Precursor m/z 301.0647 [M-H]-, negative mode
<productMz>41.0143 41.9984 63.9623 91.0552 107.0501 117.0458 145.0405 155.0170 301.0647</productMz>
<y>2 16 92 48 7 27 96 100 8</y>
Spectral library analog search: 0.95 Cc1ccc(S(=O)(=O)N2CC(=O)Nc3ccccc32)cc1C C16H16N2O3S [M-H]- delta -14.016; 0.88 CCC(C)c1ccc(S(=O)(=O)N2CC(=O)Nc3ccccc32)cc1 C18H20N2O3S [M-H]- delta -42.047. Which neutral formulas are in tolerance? C10H15ClN6OS (+1.1 ppm), C15H14N2O3S (-1.8 ppm), C8H14N8OS2 (-4.0 ppm), C11H17ClF2O5 (-4.2 ppm), C15H12ClFN4 (-4.9 ppm); 31 CHNOPSFCl formulas within 5 ppm. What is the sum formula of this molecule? C15H14N2O3S. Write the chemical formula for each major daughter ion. 155.0170 C7H7O2S-; 145.0405 C8H5N2O-; 117.0458 C7H5N2-; 91.0552 C7H7-; 63.9623 O2S-; 41.9984 CNO-. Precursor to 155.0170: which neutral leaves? C8H6N2O. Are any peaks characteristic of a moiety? 41.9984 = cyanate. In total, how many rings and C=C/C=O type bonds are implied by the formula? 10. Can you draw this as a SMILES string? Cc1ccc(S(=O)(=O)N2C(=O)CNc3ccccc32)cc1. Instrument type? Orbitrap ID-X, MSn scans merged into one pseudo-MS2. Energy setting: NCE 15/20/40/60 merged.
